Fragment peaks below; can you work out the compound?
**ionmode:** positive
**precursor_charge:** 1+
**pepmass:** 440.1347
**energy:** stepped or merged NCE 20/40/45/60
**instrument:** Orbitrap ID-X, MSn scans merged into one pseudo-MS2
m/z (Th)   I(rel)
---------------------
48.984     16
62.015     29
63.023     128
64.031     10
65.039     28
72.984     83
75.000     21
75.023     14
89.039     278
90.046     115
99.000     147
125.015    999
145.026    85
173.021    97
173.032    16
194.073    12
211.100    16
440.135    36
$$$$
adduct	[M+H]+
formula	C21H21ClF3N3O2
smiles	O=C(CNC(=O)c1cccc(C(F)(F)F)c1)NC1CCN(Cc2ccc(Cl)cc2)C1
name	CCR2 antagonist 4
